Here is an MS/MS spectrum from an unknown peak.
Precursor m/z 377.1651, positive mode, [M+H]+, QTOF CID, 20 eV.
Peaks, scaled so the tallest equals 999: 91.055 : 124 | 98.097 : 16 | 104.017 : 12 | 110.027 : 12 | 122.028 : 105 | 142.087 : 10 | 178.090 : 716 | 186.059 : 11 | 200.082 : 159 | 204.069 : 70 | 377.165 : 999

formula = C18H24N4O3S
smiles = CC1(C)CCN(C(=O)Nc2cnn(Cc3ccccc3)c2)CCS1(=O)=O
name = N-(1-benzyl-1H-pyrazol-4-yl)-7,7-dimethyl-1,1-dioxo-1lambda6,4-thiazepane-4-carboxamide
